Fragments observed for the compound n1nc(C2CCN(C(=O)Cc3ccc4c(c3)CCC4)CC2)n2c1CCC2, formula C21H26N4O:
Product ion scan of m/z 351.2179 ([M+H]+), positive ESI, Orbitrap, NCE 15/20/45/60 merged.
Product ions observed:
82.0650 13 C5H8N+
85.0759 8
91.0541 7 C7H7+
109.0760 3
110.0712 23 C5H8N3+
116.0620 3 C9H8+
131.0855 64 C10H11+
176.1184 17 C10H14N3+
191.1293 8 C10H15N4+
193.1449 77 C10H17N4+
224.1437 3 C16H18N+
351.2176 100 C21H27N4O+
